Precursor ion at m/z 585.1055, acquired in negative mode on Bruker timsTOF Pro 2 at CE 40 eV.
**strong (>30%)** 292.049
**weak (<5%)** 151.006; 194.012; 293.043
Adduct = [2M-H]-
Neutral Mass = 293.0567
Formula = C13H12ClN3O3
Fragments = 292.049 C13H11ClN3O3-; 151.006 C7H4ClN2-
Smiles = Clc1cccn2ncc(C(=O)NC3CC(C(=O)O)C3)c12
